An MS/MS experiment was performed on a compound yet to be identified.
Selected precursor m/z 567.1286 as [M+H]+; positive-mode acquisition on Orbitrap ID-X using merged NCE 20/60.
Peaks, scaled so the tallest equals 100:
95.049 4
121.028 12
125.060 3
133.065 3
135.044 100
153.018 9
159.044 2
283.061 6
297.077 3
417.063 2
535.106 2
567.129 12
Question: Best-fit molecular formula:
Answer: C32H22O10
Question: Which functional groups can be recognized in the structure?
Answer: phenol, methoxy, benzene ring
Question: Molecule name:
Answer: Isoginkgetin
Question: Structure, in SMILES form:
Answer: O(C)c1ccc(-c2cc(=O)c3c(O)cc(O)cc3o2)cc1-c1c(O)cc(O)c2c(=O)cc(-c3ccc(OC)cc3)oc12
